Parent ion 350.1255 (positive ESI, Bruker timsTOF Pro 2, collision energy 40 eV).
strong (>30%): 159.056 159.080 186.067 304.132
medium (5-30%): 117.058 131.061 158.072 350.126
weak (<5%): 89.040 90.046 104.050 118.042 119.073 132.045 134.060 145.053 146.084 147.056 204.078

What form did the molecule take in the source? [M+H]+
Identify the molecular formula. C18H15N5O3
Can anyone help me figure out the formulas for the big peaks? 304.132 C18H16N4O+; 186.067 C10H8N3O+; 159.056 C9H7N2O+
What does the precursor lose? NO2 (a nitro radical) to 304.132
Detected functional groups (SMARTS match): amide; nitro; benzene ring
Canonical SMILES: Cc1cc(C(=O)N2CCc3cc([N+](=O)[O-])ccc32)ccc1-n1cncn1
